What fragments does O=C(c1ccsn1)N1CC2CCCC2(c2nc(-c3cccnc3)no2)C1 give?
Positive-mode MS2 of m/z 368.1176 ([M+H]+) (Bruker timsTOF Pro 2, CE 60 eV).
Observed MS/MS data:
Ion m/z: 80.0499 83.9909 105.0452 111.9856 121.0399
abundance: 0.02 0.44 0.05 1.00 0.14
Ion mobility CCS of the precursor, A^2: 183.9
